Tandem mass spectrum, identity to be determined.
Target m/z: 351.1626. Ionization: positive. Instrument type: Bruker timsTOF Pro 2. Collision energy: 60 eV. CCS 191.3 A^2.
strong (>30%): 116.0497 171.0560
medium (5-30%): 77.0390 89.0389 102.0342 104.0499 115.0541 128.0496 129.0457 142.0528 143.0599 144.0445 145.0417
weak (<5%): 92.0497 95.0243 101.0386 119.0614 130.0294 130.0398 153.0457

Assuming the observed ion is [M+H]+, M is 351.1626 - 1.0073 = 350.1553 Da.
formula_candidates=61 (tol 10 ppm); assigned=C20H19FN4O; error=+3.0 ppm; rdbe=13
Working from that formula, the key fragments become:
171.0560 C10H7N2O+, loss of C10H13FN2
143.0599 C9H7N2+, loss of C11H13FN2O
116.0497 C8H6N+, loss of C12H14FN3O
115.0541 C9H7+, loss of C11H13FN4O
104.0499 C7H6N+, loss of C13H14FN3O
89.0389 C7H5+, loss of C13H15FN4O
77.0390 C6H5+, loss of C14H15FN4O; phenyl
Fragment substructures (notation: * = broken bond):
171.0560 *C(=O)c1cnn(-c2ccccc2)c1
143.0599 *c1cnn(-c2ccccc2)c1
77.0390 *c1ccccc1
We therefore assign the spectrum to O=C(c1cnn(-c2ccccc2)c1)N1CCN(c2ccc(F)cc2)CC1, a compound of formula C20H19FN4O.
